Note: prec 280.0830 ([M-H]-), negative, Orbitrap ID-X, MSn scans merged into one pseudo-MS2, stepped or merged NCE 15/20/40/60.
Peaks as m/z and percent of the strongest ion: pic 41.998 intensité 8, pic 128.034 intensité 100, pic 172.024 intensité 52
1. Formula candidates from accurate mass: C9H11F4N5O (+1.1 ppm), C13H15NO6 (+1.2 ppm), C11H15ClF3N3 (-1.4 ppm), C11H17F2NO3S (+2.0 ppm), C7H16FN7S2 (+3.6 ppm); 11 CHNOPSFCl formulas within 5 ppm
2. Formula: C13H15NO6
3. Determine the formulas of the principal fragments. 41.998 CNO-
4. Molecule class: Organic acids and derivatives > Carboxylic acids and derivatives > Amino acids, peptides, and analogues
5. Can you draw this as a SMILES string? O=C(O)CCC(NC(=O)OCc1ccccc1)C(=O)O
6. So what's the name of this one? N-[(Benzyloxy)carbonyl]glutamic acid
